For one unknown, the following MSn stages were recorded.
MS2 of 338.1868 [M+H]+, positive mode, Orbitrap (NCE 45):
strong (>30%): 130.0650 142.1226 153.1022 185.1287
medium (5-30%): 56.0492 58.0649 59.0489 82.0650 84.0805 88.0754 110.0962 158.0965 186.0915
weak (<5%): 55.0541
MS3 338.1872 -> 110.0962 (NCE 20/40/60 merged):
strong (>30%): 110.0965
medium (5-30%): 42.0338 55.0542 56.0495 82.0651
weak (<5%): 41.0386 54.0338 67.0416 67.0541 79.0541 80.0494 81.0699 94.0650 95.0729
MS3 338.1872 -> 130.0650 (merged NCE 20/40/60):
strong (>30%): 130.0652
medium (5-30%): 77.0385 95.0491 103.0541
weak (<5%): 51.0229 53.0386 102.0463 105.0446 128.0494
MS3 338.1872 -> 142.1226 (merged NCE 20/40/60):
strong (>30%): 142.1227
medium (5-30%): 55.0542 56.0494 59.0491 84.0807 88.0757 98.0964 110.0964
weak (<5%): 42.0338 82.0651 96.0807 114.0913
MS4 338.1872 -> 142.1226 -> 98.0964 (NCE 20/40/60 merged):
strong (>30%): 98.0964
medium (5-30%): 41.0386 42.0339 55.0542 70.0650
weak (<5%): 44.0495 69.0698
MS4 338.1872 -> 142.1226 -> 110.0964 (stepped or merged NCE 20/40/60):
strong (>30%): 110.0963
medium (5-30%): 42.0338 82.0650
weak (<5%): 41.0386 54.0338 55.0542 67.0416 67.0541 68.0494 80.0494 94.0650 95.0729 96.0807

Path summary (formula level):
C17H25FN3O3+ -(C10H13FN2O3)-> C7H12N+
C17H25FN3O3+ -(C9H9FN2O2)-> C8H16NO+ -(C2H4O)-> C6H12N+
C17H25FN3O3+ -(C9H9FN2O2)-> C8H16NO+ -(CH4O)-> C7H12N+
{"formula": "C17H24FN3O3", "smiles": "COCCN1CCC(NC(=O)C(=O)Nc2ccc(C)cc2F)CC1"}
